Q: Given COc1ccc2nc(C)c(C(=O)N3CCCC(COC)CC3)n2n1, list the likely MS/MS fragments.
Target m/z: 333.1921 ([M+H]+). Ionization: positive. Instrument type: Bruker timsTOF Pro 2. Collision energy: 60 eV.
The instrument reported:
81.0457; 233 | 82.0302; 126 (C4H4NO+) | 109.0403; 505 | 134.0724; 156 (C7H8N3+) | 135.0558; 168 | 162.0668; 1000 (C8H8N3O+) | 177.0903; 160 | 190.0619; 259 (C9H8N3O2+)
CCS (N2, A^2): 178.0
